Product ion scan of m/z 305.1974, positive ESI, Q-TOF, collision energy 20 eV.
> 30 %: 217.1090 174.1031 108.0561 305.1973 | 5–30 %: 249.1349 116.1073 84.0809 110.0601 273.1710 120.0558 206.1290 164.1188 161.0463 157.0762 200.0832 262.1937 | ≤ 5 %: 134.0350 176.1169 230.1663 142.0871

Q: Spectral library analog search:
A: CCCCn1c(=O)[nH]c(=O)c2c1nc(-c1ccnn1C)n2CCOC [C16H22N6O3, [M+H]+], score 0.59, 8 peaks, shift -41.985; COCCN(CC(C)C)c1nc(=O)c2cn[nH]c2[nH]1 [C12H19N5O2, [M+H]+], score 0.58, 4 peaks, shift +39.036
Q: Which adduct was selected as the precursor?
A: [M+H-H2O]+
Q: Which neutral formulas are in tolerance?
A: C16H26N4O3 (+0.6 ppm), C13H27FN4O4 (-2.9 ppm), C9H23FN10O2 (+5.4 ppm), C14H25F3N4O (+8.2 ppm), C16H31FO3S (+9.0 ppm); 18 CHNOPSFCl formulas within 10 ppm
Q: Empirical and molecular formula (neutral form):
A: C16H26N4O3
Q: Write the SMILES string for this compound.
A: COCCC(C)(O)CNC(=O)Nc1cc(C#N)cn1C(C)(C)C
Q: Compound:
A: 1-(1-tert-butyl-4-cyano-1H-pyrrol-2-yl)-3-(2-hydroxy-4-methoxy-2-methylbutyl)urea
